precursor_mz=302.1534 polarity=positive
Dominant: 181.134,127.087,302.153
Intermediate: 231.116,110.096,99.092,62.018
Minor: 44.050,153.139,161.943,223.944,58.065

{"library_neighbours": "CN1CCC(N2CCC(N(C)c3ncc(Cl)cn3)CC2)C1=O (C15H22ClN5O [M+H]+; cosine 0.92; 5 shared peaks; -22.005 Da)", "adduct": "[M+H]+", "formula": "C13H23N3O3S", "smiles": "CN1CCC(N2CCC(NS(=O)(=O)C3CC3)CC2)C1=O", "name": "N-[1-(1-methyl-2-oxopyrrolidin-3-yl)piperidin-4-yl]cyclopropanesulfonamide", "instrument": "Orbitrap ID-X", "collision_energy": "30% (normalized)"}
